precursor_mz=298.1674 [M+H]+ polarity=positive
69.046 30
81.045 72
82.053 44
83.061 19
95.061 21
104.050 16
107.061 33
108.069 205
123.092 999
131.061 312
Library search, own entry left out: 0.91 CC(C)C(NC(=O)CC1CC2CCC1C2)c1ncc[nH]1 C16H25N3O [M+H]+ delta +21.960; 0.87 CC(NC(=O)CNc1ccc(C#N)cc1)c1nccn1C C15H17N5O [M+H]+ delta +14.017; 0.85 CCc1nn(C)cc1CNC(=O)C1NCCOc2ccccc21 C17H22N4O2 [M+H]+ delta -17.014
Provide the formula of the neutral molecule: C16H19N5O
Major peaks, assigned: 131.061 C8H7N2+, 123.092 C7H11N2+, 108.069 C6H8N2+, 107.061 C6H7N2+, 82.053 C4H6N2+, 81.045 C4H5N2+, 69.046 C3H5N2+
Structural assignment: CC(C)C(NC(=O)CNc1ccc(C#N)cc1)c1ncc[nH]1
MS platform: Bruker timsTOF Pro 2
Collision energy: 40 eV
CCS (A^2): 177.1
